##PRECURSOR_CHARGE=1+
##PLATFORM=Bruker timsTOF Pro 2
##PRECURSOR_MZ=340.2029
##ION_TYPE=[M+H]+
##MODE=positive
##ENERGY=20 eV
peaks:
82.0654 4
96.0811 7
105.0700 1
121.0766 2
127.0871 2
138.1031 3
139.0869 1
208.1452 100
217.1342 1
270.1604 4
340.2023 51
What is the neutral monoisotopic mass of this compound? 339.1947
Seeing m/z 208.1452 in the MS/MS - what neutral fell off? C9H8O
Molecular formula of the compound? C20H25N3O2
Hydrogen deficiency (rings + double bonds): 10
Substructures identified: amide, benzene ring, pyrrolidine
Structure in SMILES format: CC(C)c1nnc(C23CCC2CCN3C(=O)CCc2ccccc2)o1
